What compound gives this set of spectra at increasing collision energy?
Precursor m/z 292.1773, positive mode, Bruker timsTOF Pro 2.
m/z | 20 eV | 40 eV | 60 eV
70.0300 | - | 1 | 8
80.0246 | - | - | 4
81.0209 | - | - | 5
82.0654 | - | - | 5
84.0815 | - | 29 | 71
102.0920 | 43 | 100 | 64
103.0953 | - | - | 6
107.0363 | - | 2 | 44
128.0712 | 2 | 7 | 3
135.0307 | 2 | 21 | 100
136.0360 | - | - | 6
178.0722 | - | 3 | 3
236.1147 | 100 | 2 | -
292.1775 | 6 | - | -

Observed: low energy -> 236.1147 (C10H14N5O2+) base peak; high energy -> 135.0307 (C5H3N4O+) base peak.
{"adduct": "[M+H]+", "formula": "C14H21N5O2", "smiles": "CC(C)(C)n1cc(C#N)c(NC(=O)N2CCOC(C)C2)n1"}
